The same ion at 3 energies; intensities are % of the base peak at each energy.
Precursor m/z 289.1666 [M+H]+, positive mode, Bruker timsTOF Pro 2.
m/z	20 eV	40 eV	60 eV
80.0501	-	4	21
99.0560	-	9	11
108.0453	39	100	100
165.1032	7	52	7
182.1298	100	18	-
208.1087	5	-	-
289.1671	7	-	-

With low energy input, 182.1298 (C9H16N3O+) is the prominent product ion; with high energy input, 108.0453 (C6H6NO+) is.
{"fragments": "182.1298 C9H16N3O+; 165.1032 C9H13N2O+; 108.0453 C6H6NO+; 99.0560 C4H7N2O+; 80.0501 C5H6N+", "formula": "C15H20N4O2", "smiles": "Cc1nnc(CC2CCC(NC(=O)c3c[nH]cc3C)C2)o1"}
